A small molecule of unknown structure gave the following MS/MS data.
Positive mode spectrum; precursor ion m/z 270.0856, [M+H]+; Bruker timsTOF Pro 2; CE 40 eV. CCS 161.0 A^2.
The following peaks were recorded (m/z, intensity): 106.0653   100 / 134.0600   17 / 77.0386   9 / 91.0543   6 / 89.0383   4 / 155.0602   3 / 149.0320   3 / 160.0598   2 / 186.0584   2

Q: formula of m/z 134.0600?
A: C8H8NO+
Q: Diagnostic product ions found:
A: 91.0543 = benzyl/tropylium, 77.0386 = phenyl
Q: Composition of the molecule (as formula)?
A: C12H10F3N3O
Q: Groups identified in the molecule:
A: amide; benzene ring; pyrazole; trifluoromethyl
Q: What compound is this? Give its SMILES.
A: NC(=O)c1ccc(Cn2ccc(C(F)(F)F)n2)cc1
